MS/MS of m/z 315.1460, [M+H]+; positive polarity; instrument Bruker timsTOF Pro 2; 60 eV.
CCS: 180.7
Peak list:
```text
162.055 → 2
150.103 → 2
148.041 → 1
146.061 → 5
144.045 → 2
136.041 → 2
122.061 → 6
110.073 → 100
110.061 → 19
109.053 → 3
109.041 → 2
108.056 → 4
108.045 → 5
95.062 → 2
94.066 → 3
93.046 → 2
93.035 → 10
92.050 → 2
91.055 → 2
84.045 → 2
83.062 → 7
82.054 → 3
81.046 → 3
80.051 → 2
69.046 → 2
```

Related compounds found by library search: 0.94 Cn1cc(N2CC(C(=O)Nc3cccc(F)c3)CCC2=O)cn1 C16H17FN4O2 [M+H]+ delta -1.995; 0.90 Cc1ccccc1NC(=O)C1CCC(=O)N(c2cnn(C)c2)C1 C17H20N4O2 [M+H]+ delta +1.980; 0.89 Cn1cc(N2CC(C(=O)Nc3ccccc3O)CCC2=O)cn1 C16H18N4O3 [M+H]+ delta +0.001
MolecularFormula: C16H18N4O3
Identify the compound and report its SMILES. Cn1cc(N2CC(C(=O)Nc3cccc(O)c3)CCC2=O)cn1
Identified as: N-(3-hydroxyphenyl)-1-(1-methyl-1H-pyrazol-4-yl)-6-oxopiperidine-3-carboxamide
